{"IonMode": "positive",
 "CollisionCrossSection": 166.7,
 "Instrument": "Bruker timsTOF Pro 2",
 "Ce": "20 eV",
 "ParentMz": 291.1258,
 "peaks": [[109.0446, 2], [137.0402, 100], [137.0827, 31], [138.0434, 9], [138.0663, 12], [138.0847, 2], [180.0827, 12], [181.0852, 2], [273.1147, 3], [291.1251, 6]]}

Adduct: [M+H]+
Formula: C14H15FN4O2
Smiles: Cc1cc(F)ccc1C(=O)NCCNC(=O)c1ccn[nH]1
Name: 4-fluoro-2-methyl-N-{2-[(1H-pyrazol-5-yl)formamido]ethyl}benzamide
